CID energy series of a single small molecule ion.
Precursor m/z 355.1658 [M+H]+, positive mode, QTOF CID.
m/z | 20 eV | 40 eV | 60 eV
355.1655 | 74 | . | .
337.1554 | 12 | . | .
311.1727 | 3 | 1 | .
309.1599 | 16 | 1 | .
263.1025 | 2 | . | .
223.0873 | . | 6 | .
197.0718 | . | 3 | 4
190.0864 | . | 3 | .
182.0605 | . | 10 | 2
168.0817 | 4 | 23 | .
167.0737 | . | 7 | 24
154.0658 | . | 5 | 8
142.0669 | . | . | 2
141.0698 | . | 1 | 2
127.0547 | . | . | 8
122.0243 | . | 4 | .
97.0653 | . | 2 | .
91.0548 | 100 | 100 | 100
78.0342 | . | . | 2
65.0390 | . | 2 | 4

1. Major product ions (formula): 337.1554 C20H21N2O3+, 309.1599 C19H21N2O2+, 168.0817 C12H10N+, 167.0737 C12H9N+, 91.0548 C7H7+
2. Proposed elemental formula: C20H22N2O4
3. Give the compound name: 4-{benzyl[(oxan-4-yl)methyl]carbamoyl}pyridine-2-carboxylic acid
4. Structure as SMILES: C1CC(CN(Cc2ccccc2)C(=O)c2ccnc(C(=O)O)c2)CCO1
